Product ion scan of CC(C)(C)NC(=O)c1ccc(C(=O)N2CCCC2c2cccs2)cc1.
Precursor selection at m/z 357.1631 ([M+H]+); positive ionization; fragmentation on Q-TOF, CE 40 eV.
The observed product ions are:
97.0109 3 C5H5S+
103.0179 5 C7H3O+
103.0547 2
120.0447 5 C7H6NO+
137.0423 12 C8H9S+
148.0398 46 C8H6NO2+
204.1024 100 C12H14NO2+
